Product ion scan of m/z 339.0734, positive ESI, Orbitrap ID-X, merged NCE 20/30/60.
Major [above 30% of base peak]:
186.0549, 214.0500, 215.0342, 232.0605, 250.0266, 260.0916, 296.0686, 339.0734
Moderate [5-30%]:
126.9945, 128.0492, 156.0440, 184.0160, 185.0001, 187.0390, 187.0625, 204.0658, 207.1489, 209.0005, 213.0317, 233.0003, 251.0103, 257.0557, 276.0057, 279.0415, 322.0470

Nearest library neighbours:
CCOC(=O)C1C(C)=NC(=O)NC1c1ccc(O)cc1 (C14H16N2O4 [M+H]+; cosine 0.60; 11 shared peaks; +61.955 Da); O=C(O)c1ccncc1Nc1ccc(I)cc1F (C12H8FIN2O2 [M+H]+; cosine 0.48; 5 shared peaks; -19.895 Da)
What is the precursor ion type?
[M+H]+
neutral_monoisotopic_mass:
338.0669
Formula:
C15H15ClN2O5
Give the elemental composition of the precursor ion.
C15H16ClN2O5+
Assigned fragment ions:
250.0266 C12H9ClNO3+, 232.0605 C12H10NO4+, 186.0549 C11H8NO2+
Structure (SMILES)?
CCOC(=O)C1=C(C)NC(=O)NC1c1cc2c(cc1Cl)OCO2
Identified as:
ethyl 4-(6-chloro-1,3-benzodioxol-5-yl)-6-methyl-2-oxo-1,2,3,4-tetrahydro-5-pyrimidinecarboxylate
